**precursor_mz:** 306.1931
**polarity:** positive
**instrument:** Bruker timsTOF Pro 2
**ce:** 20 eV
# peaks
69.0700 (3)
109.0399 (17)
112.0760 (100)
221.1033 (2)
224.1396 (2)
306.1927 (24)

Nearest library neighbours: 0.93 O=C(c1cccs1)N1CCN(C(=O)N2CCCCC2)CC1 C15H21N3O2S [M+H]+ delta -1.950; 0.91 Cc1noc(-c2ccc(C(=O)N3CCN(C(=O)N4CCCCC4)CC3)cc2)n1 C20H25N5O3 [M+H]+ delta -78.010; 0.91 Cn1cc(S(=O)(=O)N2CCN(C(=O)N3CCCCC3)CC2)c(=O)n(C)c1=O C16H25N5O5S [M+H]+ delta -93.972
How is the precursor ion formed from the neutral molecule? [M+H]+
Which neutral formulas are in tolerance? C12H24FN5O3 (-1.6 ppm), C15H23N5O2 (+2.1 ppm), C13H28N3O3P (-3.3 ppm), C12H27N5O2S (-8.9 ppm); 10 CHNOPSFCl formulas within 10 ppm
Elemental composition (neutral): C15H23N5O2
Connectivity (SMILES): Cn1cc(C(=O)N2CCN(C(=O)N3CCCCC3)CC2)cn1
